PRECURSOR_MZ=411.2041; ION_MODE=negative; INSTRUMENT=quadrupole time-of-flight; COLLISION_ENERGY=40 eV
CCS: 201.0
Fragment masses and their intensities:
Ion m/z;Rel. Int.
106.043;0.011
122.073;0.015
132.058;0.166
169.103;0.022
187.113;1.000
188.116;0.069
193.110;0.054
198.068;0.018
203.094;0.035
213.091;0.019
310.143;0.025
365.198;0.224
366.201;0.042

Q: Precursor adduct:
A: [M+HCOO]-
Q: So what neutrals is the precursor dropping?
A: CH2O2 (formic acid from the adduct) to 365.198
Q: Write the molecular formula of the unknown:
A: C21H26N4O2
Q: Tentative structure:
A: CC1(C)CC2(CC2C(=O)NCc2nnc3n2CCCC3)c2ccccc2O1
